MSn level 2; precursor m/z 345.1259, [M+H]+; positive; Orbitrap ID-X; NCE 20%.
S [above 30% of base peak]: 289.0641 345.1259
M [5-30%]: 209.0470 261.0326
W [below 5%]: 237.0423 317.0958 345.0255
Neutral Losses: C2H4 (ethylene) to 317.0958; C4H8 (butene) to 289.0641
Formula: C18H20N2O3S
Smiles: CCCCOc1ccc(-c2nc(C)c(C(=O)OCC)s2)cc1C#N
